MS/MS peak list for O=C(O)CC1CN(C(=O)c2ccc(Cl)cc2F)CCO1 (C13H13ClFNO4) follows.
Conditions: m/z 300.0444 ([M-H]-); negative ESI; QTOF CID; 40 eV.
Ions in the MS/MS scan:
**abundant** 128.9909 [C6H3ClF-]; 192.0216 [C10H7ClNO-]
**less abundant** 82.0277; 108.9851 [C6H2Cl-]; 191.0155
Ion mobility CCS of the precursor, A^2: 174.2
